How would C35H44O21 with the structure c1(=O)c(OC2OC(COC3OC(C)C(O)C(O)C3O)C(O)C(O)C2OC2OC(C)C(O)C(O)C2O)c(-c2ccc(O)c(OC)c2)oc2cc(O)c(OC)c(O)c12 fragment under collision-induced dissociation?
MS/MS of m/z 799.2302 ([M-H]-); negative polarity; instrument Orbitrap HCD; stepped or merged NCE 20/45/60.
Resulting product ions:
329.0284 100 C16H9O8-
344.0516 60 C17H12O8-
286.0106 50
258.0158 31
301.0338 27 C15H9O7-
287.0183 18
314.0054 16
330.0360 16 C16H10O8-
